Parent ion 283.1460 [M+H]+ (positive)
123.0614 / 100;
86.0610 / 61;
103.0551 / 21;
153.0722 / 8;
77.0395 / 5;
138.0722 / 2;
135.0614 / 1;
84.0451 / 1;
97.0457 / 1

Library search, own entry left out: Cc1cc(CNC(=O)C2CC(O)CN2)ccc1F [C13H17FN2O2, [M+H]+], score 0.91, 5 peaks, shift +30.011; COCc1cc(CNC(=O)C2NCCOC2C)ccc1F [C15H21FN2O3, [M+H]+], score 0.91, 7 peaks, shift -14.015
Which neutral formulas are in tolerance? C14H19FN2O3 (+2.7 ppm), C12H24FO4P (-3.2 ppm), C10H18N8S (+4.3 ppm); 24 CHNOPSFCl formulas within 10 ppm
Formula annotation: C14H19FN2O3
Main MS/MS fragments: 153.0722 C9H10FO+, 123.0614 C8H8F+, 86.0610 C4H8NO+
Structural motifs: amide; methoxy; secondary amine; benzene ring; morpholine; aryl fluoride
Which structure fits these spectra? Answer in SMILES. COCc1cc(CNC(=O)C2COCCN2)ccc1F
Instrument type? Bruker timsTOF Pro 2
Which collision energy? 40 eV
CCS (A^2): 159.0
